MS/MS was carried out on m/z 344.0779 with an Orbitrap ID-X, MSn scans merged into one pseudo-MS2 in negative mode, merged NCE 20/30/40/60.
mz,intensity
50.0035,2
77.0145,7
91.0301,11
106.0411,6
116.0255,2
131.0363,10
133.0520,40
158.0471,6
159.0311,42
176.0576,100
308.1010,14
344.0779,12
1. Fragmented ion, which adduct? [M+Cl]-
2. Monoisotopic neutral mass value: 309.1073
3. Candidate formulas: C9H16FN5O6 (+0.1 ppm), C10H20N3O6P (-1.5 ppm), C12H15N5O5 (+3.8 ppm); 20 CHNOPSFCl formulas within 5 ppm
4. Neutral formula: C12H15N5O5
5. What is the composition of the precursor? C12H15ClN5O5-
6. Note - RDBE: 8
7. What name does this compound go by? sangivamycin
8. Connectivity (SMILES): NC(=O)c1cn(C2OC(CO)C(O)C2O)c2ncnc(N)c12
